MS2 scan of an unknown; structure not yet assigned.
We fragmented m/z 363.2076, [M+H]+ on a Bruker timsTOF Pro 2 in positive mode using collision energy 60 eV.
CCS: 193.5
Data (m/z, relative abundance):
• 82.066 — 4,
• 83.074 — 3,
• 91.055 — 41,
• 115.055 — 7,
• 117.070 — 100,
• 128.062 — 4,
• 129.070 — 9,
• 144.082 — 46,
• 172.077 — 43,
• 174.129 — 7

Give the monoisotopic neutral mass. 362.1994
Which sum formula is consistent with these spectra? C23H26N2O2
RDB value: 12
What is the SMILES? Cc1cc(C)c2cc(C(=O)N3CCCC(CO)(c4ccccc4)C3)[nH]c2c1
